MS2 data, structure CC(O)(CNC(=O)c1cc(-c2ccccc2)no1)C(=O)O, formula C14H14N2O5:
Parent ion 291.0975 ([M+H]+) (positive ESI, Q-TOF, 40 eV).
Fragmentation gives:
strong (>30%): 144.045
medium (5-30%): 77.039 116.050
weak (<5%): 89.039
CCS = 169.5
